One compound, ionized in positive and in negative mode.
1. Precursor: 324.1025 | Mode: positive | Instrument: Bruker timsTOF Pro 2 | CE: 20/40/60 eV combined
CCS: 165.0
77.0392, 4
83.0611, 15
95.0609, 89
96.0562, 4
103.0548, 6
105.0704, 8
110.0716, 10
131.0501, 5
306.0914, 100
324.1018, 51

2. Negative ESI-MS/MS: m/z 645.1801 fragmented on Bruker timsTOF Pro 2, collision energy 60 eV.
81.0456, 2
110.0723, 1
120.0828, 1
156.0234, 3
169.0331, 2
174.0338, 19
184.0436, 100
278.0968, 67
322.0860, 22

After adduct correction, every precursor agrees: 323.0952 from 324.1025 as [M+H]+; 323.0937 from 645.1801 as [2M-H]-.
{"formula": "C14H17N3O4S", "fragments": "from the [M+H]+ precursor, 306.0914 C14H16N3O3S+, 110.0716 C5H8N3+, 105.0704 C8H9+, 95.0609 C5H7N2+, 83.0611 C4H7N2+", "smiles": "CCc1ccc(C(=O)O)cc1S(=O)(=O)NCc1cnn(C)c1", "name": "4-ethyl-3-{[(1-methyl-1H-pyrazol-4-yl)methyl]sulfamoyl}benzoic acid"}
